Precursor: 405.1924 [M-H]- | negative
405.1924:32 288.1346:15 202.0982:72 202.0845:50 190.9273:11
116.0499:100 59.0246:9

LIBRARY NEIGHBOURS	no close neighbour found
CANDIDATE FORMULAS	C15H30N6O5S (-0.4 ppm), C23H34O2S2 (-0.9 ppm), C13H24F2N10O3 (-1.0 ppm), C18H26F4N4O2 (+1.2 ppm), C23H26N4O3 (-2.0 ppm); 52 CHNOPSFCl formulas within 5 ppm
FORMULA	C23H26N4O3
SMILES	CCOc1ccc(N2CC(NC(=O)NCCn3ccc4ccccc43)CC2=O)cc1
INSTRUMENT	Orbitrap ID-X
COLLISION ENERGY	15% (normalized)
